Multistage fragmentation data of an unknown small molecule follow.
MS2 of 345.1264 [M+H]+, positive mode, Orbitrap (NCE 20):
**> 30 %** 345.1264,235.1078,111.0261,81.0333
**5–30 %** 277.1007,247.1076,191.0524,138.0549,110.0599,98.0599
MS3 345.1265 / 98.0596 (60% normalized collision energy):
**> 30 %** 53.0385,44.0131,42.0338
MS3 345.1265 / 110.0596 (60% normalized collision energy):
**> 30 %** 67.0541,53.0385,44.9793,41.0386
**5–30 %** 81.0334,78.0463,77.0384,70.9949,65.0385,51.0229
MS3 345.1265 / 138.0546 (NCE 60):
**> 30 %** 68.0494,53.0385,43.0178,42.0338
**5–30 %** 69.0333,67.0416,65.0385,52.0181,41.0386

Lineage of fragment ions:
C18H21N2O3S+, minus C13H13NO2S gives C5H8NO+
C18H21N2O3S+, minus C12H13NO2S gives C6H8NO+
C18H21N2O3S+, minus C11H13NOS gives C7H8NO2+
Formula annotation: C18H20N2O3S. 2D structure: Cc1noc(C)c1CC(=O)N(CCc1cccs1)Cc1ccoc1.
